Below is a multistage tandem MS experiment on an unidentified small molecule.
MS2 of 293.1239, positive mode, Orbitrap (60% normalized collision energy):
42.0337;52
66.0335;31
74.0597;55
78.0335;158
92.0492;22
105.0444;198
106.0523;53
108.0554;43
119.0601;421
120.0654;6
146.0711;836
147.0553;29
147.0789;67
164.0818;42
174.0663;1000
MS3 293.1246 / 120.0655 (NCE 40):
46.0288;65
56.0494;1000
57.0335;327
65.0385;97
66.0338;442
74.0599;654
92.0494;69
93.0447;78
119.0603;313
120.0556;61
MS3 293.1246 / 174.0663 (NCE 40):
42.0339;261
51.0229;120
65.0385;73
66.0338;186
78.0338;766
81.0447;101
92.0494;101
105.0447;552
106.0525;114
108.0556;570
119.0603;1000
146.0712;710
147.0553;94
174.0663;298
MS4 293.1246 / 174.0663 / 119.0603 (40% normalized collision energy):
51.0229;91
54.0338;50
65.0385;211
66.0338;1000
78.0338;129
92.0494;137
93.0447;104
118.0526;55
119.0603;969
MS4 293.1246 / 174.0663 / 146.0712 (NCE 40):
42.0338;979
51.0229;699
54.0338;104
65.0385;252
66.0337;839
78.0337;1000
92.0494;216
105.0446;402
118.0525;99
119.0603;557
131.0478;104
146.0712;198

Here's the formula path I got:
C13H17N4O4+, minus C9H7N3O gives C4H10NO3+
C13H17N4O4+, minus C4H9NO3 gives C9H8N3O+, minus C2HNO gives C7H7N2+
C13H17N4O4+, minus C4H9NO3 gives C9H8N3O+, minus CO gives C8H8N3+
Question: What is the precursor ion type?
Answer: [M+H]+
Question: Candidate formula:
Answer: C13H16N4O4
Question: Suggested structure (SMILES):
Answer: Cc1cc2ncc(C(=O)NCC(C)(O)C(=O)O)c(C)n2n1
